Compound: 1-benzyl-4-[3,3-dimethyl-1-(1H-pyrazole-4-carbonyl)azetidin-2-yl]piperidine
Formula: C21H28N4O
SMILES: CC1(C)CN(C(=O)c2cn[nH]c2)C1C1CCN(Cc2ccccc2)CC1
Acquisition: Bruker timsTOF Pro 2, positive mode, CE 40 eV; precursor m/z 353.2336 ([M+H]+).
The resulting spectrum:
- 0-5%: 150.1293 [C10H16N+]	174.1288 [C12H16N+]	140.1444 [C9H18N+]	138.1282 [C9H16N+]	146.0968 [C10H12N+]	82.0662 [C5H8N+]	259.2181 [C17H27N2+]	124.0511 [C5H6N3O+]
- 5-30%: 230.1910 [C16H24N+]	353.2340 [C21H29N4O+]	120.0814 [C8H10N+]	185.0716 [C11H9N2O+]	242.1914 [C17H24N+]	152.1443 [C10H18N+]
- 30-100%: 91.0551 [C7H7+]	95.0248 [C4H3N2O+]
Ion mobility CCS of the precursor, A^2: 186.1
